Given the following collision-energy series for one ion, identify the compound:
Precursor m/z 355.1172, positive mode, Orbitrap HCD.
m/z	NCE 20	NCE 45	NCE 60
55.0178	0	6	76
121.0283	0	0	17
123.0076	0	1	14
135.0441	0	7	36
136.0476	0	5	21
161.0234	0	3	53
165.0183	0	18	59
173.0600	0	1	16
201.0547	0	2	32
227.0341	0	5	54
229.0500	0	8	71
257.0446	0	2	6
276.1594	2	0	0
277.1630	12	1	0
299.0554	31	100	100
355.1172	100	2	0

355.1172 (C20H19O6+) is most intense at low collision energy but is overtaken by 299.0554 (C16H11O6+) at high collision energy.
Identify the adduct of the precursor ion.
[M+H]+
Major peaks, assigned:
299.0554 C16H11O6+, 229.0500 C13H9O4+, 227.0341 C13H7O4+, 201.0547 C12H9O3+, 161.0234 C9H5O3+, 135.0441 C8H7O2+
Provide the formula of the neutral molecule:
C20H18O6
Chemotaxonomic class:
Phenylpropanoids and polyketides / Isoflavonoids
Tentative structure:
C(C)(C)=CCc1c(O)cc(O)c2c(=O)c(-c3ccc(O)cc3O)coc12
Structure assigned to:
2,3-Dehydrokievitone
